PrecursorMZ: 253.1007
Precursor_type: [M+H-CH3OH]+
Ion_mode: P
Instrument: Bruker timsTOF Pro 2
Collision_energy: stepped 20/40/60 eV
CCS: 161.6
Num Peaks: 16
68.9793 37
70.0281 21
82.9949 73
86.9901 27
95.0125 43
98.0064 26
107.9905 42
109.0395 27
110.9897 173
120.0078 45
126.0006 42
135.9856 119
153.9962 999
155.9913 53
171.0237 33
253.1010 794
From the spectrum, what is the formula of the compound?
C13H20N2O3S
Which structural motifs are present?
amide, methoxy, thiophene
Structure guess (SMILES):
CCCCC(COC)NC(=O)c1cc(C(N)=O)cs1
